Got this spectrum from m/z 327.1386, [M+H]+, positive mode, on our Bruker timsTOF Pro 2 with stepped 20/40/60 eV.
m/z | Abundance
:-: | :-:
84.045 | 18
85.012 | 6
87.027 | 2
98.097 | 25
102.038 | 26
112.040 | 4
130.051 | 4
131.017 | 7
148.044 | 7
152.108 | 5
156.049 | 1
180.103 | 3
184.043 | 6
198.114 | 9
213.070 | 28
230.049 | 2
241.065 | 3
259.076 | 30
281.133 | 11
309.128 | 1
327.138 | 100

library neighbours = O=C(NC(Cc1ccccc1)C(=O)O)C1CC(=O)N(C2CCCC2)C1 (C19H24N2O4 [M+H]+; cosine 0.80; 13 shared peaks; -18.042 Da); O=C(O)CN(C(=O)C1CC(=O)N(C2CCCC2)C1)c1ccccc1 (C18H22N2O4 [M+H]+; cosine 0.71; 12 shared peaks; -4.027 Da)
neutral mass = 326.1300
formula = C15H22N2O4S
fragments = 259.076 C10H15N2O4S+, 213.070 C9H13N2O2S+, 102.038 C4H8NS+
groups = carboxylic acid; amide; lactam; thioether
smiles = O=C(NC1(C(=O)O)CCSC1)C1CC(=O)N(C2CCCC2)C1
